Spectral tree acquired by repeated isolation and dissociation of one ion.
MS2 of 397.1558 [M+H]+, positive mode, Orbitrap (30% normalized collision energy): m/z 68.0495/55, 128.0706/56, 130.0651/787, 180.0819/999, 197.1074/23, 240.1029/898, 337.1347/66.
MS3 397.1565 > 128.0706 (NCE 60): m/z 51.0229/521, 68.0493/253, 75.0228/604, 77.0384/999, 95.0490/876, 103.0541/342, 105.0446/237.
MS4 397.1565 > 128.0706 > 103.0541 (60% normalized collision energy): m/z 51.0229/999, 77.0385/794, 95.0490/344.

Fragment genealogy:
C22H22FN2O4+ -(C16H12FNO2)-> C6H10NO2+
Formula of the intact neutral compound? C22H21FN2O4
Putative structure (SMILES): COC(=O)C1CC(Oc2ccccc2F)CN1C(=O)Cc1c[nH]c2ccccc12
